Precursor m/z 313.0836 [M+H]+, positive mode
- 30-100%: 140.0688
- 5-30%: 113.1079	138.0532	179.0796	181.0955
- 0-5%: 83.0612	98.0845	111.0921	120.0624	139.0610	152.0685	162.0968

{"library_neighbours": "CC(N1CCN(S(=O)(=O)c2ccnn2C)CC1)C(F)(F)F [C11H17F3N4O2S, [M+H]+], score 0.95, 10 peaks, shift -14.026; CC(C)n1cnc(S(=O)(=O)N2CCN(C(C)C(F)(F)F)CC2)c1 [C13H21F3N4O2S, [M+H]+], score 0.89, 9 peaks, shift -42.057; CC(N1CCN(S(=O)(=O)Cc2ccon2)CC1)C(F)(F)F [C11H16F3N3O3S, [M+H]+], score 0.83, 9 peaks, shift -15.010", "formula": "C11H15F3N2O3S", "precursor_ion": "C11H16F3N2O3S+", "fragments": "140.0688 C5H9F3N+; 138.0532 C5H7F3N+; 113.1079 C6H13N2+", "groups": "tertiary amine; sulfonamide; piperazine; furan; trifluoromethyl", "smiles": "CC(N1CCN(S(=O)(=O)c2ccco2)CC1)C(F)(F)F", "instrument": "Bruker timsTOF Pro 2", "collision_energy": "40 eV", "ccs": "158.4"}
